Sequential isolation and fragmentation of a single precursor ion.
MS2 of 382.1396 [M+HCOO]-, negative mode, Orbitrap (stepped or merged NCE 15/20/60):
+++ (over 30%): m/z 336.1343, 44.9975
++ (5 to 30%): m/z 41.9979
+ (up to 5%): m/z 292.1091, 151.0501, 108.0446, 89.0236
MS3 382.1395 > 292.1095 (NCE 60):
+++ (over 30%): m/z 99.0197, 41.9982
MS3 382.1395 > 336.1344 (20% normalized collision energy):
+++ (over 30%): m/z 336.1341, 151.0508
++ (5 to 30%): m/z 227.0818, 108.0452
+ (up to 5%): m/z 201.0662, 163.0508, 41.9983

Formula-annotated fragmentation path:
C20H20N3O5- -(C3H6O3)-> C17H14N3O2-
C20H20N3O5- -(CH2O2)-> C19H18N3O3-
formula: C19H19N3O3
smiles: c1cc(=O)n(C)cc1C(=O)NCCc1coc(-c2ccc(C)cc2)n1
